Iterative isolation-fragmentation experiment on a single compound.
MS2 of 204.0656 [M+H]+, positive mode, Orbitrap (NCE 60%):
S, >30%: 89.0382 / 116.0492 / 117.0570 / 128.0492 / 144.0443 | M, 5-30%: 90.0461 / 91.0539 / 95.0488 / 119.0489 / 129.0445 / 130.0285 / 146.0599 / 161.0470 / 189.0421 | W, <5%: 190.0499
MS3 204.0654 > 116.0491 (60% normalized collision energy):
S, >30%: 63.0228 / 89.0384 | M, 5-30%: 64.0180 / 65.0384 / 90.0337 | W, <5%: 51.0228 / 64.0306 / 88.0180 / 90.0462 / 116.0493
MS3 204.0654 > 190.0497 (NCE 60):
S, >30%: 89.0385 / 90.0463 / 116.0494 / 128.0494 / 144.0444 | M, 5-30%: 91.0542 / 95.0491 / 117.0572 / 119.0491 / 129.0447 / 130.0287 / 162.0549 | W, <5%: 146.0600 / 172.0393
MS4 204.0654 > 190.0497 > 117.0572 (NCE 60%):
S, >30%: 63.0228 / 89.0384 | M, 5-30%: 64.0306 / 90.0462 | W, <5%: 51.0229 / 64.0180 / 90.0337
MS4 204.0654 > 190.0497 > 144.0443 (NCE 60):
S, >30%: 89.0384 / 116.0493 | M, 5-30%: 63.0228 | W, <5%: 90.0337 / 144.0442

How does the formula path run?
C11H10NO3+ -(C3H4O3)-> C8H6N+
C11H10NO3+ -(CH2)-> C10H8NO3+ -(C2HO3)-> C8H7N+
C11H10NO3+ -(CH2)-> C10H8NO3+ -(CH2O2)-> C9H6NO+
{"formula": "C11H9NO3", "name": "2-methoxyquinoline-4-carboxylic acid", "smiles": "COc1cc(C(=O)O)c2ccccc2n1"}
